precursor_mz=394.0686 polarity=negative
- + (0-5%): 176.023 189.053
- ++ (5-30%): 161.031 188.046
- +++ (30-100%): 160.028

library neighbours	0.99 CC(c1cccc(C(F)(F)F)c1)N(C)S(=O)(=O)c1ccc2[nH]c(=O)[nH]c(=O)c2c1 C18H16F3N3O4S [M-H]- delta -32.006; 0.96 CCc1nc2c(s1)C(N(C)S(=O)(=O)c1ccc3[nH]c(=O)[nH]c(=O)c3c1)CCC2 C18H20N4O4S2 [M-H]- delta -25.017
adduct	[M-H]-
formula	C17H15F2N3O4S
fragments	160.028 C8H4N2O2-
groups	sulfonamide; benzene ring; pyrimidine; aryl fluoride
smiles	C(C)(c1cc(F)ccc1F)N(C)S(=O)(=O)c1ccc2[nH]c(=O)[nH]c(=O)c2c1
instrument	Bruker timsTOF Pro 2
collision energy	60 eV
ccs	185.6
